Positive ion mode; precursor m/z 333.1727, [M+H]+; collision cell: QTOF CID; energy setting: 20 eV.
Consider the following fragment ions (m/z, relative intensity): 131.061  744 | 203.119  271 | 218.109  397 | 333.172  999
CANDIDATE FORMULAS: C19H25ClN2O (-0.4 ppm), C8H23F2N8O2P (+1.4 ppm), C17H21FN4O2 (+1.7 ppm), C9H26ClFN8S (-5.9 ppm); 42 CHNOPSFCl formulas within 10 ppm
FORMULA: C17H21FN4O2
SMILES: O=C(C1CC(F)CN1Cc1ccc2cn[nH]c2c1)N1CCOCC1
